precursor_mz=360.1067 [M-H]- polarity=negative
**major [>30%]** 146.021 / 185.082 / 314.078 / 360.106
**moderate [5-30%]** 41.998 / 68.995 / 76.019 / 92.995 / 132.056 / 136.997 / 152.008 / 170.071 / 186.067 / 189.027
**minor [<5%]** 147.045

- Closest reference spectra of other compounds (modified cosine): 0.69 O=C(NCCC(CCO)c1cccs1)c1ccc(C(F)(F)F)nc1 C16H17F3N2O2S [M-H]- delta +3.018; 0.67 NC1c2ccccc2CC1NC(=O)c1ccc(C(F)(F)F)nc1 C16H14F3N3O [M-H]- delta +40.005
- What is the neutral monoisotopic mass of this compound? 361.1150
- Which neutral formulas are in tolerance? C22H19NO2S (+0.9 ppm), C13H23Cl2F2N3O2 (+1.2 ppm), C17H14F3N5O (-3.0 ppm); 46 CHNOPSFCl formulas within 5 ppm
- Identify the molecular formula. C17H14F3N5O
- Identify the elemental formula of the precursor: C17H13F3N5O-
- Key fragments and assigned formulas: 185.082 C10H9N4-, 146.021 C6H3F3N-, 41.998 CNO-
- Any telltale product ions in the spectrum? 41.998 = cyanate
- Give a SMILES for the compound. Cc1cc2ncc3c(n2n1)CCN(C(=O)c1ccc(C(F)(F)F)nc1)C3
- Which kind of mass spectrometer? Orbitrap ID-X, MSn scans merged into one pseudo-MS2
- Which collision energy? merged NCE 20/40/45/60
